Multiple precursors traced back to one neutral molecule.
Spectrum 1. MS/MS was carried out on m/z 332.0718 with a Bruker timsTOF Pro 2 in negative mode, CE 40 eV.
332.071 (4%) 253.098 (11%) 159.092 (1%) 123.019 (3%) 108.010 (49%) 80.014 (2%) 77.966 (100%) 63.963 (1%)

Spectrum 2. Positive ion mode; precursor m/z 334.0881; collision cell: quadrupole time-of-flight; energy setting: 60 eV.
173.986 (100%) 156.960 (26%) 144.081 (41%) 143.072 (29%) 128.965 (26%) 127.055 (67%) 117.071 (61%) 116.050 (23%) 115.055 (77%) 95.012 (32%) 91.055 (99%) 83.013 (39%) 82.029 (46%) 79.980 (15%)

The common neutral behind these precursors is 333.0791 from 332.0718 as [M-H]-, 333.0808 from 334.0881 as [M+H]+.
Molecular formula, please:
C15H15N3O4S
Can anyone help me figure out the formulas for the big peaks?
from the [M+H]+ precursor, 128.965 C4HO3S+; 117.071 C9H9+; 91.055 C7H7+; 82.029 C4H4NO+; 79.980 H2NO2S+
Which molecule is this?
4-[3-(3-phenylpropyl)-1,2,4-oxadiazol-5-yl]furan-2-sulfonamide
Annotated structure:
NS(=O)(=O)c1cc(-c2nc(CCCc3ccccc3)no2)co1
